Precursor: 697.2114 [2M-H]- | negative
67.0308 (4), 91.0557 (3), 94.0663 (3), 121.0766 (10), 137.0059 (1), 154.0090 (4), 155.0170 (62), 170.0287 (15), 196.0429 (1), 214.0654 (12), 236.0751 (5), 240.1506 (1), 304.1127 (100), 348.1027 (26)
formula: C16H19N3O4S
fragments: 304.1127 C15H18N3O2S-; 236.0751 C12H14NO2S-; 214.0654 C8H12N3O2S-; 170.0287 C7H8NO2S-; 155.0170 C7H7O2S-; 121.0766 C7H9N2-; 67.0308 C3H3N2-
smiles: Cc1ccccc1S(=O)(=O)N1CCCC(n2cc(C(=O)O)cn2)C1
instrument: Bruker timsTOF Pro 2
collision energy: 60 eV
ccs: 247.7
